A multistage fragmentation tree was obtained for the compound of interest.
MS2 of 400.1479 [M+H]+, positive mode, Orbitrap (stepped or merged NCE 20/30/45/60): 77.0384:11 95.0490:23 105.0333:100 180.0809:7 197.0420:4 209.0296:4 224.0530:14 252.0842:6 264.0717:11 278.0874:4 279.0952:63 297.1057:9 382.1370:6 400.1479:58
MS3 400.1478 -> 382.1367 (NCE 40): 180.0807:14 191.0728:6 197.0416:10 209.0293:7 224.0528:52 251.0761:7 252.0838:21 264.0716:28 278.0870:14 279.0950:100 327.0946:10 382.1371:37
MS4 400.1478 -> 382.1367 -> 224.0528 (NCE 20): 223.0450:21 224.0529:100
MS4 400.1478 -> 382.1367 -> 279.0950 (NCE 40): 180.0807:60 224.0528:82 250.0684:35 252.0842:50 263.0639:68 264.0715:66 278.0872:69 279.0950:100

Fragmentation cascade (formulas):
C24H22N3OS+ -(H2O)-> C24H20N3S+ -(C7H5N)-> C17H15N2S+
Question: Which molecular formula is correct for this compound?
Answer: C24H21N3OS
Question: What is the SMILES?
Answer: CCc1nc(-c2cccc(C)c2)c(-c2ccnc(NC(=O)c3ccccc3)c2)s1
